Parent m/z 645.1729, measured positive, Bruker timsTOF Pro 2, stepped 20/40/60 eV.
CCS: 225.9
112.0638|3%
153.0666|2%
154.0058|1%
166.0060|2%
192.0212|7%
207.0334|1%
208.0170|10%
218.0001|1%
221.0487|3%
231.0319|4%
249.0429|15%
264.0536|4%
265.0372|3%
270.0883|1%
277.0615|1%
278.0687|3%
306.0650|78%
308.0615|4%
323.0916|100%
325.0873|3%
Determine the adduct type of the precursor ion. [2M+H]+. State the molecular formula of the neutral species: C14H15ClN4O3. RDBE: 9. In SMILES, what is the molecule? Cn1c(CNc2cc(Cl)ccc2C(N)=O)cc(=O)n(C)c1=O.
